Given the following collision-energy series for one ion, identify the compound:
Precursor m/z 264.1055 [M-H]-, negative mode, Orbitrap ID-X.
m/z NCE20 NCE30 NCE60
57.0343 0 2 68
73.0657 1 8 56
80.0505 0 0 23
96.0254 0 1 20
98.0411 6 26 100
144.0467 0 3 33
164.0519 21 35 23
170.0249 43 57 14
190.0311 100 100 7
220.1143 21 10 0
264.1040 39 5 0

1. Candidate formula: C11H17F2NO4
2. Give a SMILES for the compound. C(=O)(OC(C)(C)C)N1CCC(F)(F)CC1C(=O)O
